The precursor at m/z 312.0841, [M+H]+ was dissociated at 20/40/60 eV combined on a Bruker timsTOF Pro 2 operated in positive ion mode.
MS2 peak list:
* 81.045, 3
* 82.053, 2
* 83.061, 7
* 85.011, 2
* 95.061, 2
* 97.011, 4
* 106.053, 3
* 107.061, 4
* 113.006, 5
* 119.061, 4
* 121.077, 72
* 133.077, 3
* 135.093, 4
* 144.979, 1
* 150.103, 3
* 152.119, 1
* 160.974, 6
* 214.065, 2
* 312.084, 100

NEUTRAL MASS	311.0762
PRECURSOR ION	C13H18N3O2S2+
FRAGMENTS	160.974 C5H5O2S2+, 121.077 C7H9N2+, 83.061 C4H7N2+
FORMULA	C13H17N3O2S2
SMILES	Cc1ccc(S(=O)(=O)NCC2CCn3ccnc3C2)s1
NAME	N-({5H,6H,7H,8H-imidazo[1,2-a]pyridin-7-yl}methyl)-5-methylthiophene-2-sulfonamide
